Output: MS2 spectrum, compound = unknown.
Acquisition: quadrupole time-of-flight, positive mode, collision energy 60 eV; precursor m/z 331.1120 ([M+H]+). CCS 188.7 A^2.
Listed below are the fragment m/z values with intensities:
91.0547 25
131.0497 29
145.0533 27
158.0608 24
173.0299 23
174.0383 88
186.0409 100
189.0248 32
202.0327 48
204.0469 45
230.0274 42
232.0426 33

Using [M+H]+, the arithmetic 331.1120 - 1.0073 gives 330.1047 Da for M.
10 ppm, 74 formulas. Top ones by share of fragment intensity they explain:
C10H18N8OS2 +0.7 ppm, 84%
C15H12F2N6O +2.0 ppm, 83%
C17H18N2O3S +2.8 ppm, 100%
C13H17F2N4O2P -3.0 ppm, 76%
C14H17ClF2N4O -3.5 ppm, 74%
Highest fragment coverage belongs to C17H18N2O3S, which deviates by +2.8 ppm and has RDBE 10.
My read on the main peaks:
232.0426 C12H10NO2S+, loss of C5H9NO
230.0274 C12H8NO2S+, loss of C5H11NO
204.0469 C11H10NOS+, loss of C6H9NO2
202.0327 C11H8NOS+, loss of C6H11NO2
131.0497 C9H7O+, loss of C8H12N2O2S
91.0547 C7H7+, loss of C10H12N2O3S; benzyl/tropylium
Fragment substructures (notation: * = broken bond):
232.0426 *Oc1ccc(C=Cc2ncc(*)s2)cc1OC
230.0274 *Oc1ccc(C=Cc2ncc(*)s2)cc1OC
The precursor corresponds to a C17H18N2O3S species with structure O(CC=C)c1ccc(C=Cc2ncc(C(=O)NC)s2)cc1OC.
